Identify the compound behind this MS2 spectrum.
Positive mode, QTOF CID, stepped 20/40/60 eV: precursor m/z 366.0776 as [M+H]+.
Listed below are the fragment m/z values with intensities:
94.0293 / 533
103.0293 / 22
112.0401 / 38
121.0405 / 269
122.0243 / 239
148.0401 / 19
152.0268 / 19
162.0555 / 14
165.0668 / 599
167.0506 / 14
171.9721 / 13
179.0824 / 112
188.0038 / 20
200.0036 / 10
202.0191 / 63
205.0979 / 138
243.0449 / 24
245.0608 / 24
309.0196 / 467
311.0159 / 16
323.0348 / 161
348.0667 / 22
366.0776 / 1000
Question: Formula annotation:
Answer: C17H17Cl2N3O2
Question: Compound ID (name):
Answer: 6-[4-(2,5-dichlorophenyl)-2-methylpiperazine-1-carbonyl]-1,2-dihydropyridin-2-one
Question: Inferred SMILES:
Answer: CC1CN(c2cc(Cl)ccc2Cl)CCN1C(=O)c1cccc(=O)[nH]1
